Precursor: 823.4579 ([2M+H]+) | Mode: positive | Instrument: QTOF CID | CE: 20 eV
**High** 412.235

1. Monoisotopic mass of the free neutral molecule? 411.2270
2. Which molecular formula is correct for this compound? C22H29N5O3
3. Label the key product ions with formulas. 412.235 C22H30N5O3+
4. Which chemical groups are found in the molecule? amide; benzene ring; imidazole
5. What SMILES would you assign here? CNC(=O)c1cccc(CNC(=O)C(Cc2c[nH]cn2)NC(=O)C2CCCCC2)c1
